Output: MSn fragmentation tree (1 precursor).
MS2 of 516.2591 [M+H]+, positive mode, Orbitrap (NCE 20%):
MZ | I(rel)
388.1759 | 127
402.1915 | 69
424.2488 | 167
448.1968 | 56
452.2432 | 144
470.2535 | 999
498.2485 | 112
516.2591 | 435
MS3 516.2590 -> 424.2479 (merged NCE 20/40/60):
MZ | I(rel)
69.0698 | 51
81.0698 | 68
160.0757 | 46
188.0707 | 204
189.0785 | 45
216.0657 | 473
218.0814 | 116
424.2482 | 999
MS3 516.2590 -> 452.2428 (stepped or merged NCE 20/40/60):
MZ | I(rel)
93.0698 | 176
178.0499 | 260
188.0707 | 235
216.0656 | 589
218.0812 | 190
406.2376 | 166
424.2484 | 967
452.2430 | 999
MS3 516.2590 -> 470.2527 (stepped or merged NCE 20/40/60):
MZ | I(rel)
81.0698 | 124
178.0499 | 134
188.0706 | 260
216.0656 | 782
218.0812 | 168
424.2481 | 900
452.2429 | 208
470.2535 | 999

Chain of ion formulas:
C28H38NO8+ -(C2H4O4)-> C26H34NO4+
C28H38NO8+ -(CH4O3)-> C27H34NO5+
C28H38NO8+ -(CH2O2)-> C27H36NO6+
{"formula": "C28H37NO8", "class": "Amino acids, peptides, and analogues", "smiles": "CC(C)=CCCC(C)=CCCC1(C)Oc2c(c(O)cc3c2CN(C(CCC(=O)O)C(=O)O)C3=O)CC1O"}
